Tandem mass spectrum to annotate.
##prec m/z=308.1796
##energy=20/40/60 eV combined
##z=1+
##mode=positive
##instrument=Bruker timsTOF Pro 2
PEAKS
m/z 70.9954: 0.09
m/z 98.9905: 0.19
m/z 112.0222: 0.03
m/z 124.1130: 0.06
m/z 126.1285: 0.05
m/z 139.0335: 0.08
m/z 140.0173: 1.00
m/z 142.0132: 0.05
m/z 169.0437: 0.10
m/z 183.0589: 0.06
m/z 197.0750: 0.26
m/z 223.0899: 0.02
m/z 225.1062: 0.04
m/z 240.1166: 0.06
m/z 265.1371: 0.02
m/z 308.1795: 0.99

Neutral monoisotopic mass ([M+H]+): 308.1796 - 1.0073 = 307.1723 Da
Exam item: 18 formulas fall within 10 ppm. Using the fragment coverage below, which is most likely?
C16H25N3OS +1.6 ppm, 98%
C13H23F2N3O3 +5.1 ppm, 32%
C9H22FN9S +6.6 ppm, 43%
Result: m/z 140.0173 explained (C6H6NOS+, C16H25N3OS); not explained (C9H22FN9S).
Chosen: C16H25N3OS. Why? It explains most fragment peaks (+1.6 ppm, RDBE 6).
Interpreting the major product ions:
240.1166 C11H18N3OS+, loss of C5H8
225.1062 C11H17N2OS+, loss of C5H9N
197.0750 C9H13N2OS+, loss of C7H13N
183.0589 C8H11N2OS+, loss of C8H15N
169.0437 C7H9N2OS+, loss of C9H17N
140.0173 C6H6NOS+, loss of C10H20N2
139.0335 C6H7N2S+, loss of C10H19NO
126.1285 C8H16N+, loss of C8H10N2OS
124.1130 C8H14N+, loss of C8H12N2OS
Hence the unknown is Cc1nc(C(=O)N2CCCN(C3CCCC3)CC2)c(C)s1, corresponding to C16H25N3OS.
